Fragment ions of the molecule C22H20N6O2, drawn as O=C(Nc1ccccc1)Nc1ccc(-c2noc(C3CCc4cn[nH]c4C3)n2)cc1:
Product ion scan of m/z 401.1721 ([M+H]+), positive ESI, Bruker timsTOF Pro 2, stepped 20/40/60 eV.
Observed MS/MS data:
[121.077,100] (C7H9N2+);[253.109,39] (C14H13N4O+);[149.071,21];[94.066,21] (C6H8N+);[77.039,5] (C6H5+);[134.072,4] (C7H8N3+);[401.172,4] (C22H21N6O2+);[93.058,3] (C6H7N+);[81.046,3] (C4H5N2+);[160.051,3] (C8H6N3O+);[80.050,2] (C5H6N+);[104.050,2] (C7H6N+)
